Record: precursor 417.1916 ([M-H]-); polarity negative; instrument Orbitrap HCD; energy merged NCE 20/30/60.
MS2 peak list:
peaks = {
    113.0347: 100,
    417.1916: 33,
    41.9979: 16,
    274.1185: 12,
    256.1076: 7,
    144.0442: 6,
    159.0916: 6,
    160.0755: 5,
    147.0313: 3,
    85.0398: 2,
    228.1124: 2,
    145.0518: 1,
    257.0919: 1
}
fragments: 274.1185 C14H16N3O3-; 113.0347 C4H5N2O2-; 41.9979 CNO-
diagnostic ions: 41.9979 = cyanate
formula: C24H26N4O3
smiles: COc1ccc2c(c1)cc(C(=O)NC(C)C(=O)NCCc1c[nH]c3ccccc13)n2C
